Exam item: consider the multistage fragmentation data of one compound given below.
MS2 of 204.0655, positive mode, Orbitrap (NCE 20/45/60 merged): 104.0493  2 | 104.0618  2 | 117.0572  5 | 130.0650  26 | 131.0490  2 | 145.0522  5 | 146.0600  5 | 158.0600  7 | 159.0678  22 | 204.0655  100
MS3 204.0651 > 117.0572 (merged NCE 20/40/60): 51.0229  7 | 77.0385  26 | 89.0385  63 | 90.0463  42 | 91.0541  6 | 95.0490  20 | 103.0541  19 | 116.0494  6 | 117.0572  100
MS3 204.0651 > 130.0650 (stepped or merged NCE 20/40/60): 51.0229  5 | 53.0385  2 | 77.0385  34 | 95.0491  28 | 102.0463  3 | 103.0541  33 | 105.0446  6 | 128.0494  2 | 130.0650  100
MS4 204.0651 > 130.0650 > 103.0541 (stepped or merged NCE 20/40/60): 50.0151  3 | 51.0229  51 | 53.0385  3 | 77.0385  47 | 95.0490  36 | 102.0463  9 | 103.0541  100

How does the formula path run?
C11H10NO3+ -(C3H3O3)-> C8H7N+
C11H10NO3+ -(C2H2O3)-> C9H8N+ -(CHN)-> C8H7+
adduct: [M+H]+
formula: C11H9NO3
class: Quinolines and derivatives
smiles: O=C(O)Cn1ccc(=O)c2ccccc21
